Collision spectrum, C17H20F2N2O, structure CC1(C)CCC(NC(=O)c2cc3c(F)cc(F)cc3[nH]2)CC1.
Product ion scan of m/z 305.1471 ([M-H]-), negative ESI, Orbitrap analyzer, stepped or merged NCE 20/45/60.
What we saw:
305.1459: 100
152.0316: 88
132.0253: 10
